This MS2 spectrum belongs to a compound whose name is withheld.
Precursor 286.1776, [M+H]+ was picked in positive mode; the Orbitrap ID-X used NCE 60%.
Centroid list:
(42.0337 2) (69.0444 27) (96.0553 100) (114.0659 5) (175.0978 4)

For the [M+H]+ case the neutral comes to 286.1776 - 1.0073 = 285.1703 Da.
Against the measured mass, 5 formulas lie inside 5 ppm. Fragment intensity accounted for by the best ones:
C16H22F3N -0.4 ppm, 2%
C14H19N7 +0.5 ppm, 96%
C11H20FN7O -3.6 ppm, 97%
C13H23F4NO -4.4 ppm, 2%
Tie-break: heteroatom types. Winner C14H19N7 (+0.5 ppm, RDBE 9); runner-up C11H20FN7O needs more element kinds.
Here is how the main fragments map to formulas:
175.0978 C9H11N4+, loss of C5H9N3
96.0553 C4H6N3+, loss of C10H14N4
Hence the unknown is n1ccn2nc(C(C)(C)C)cc2c1NCc1cnn(C)n1, corresponding to C14H19N7.
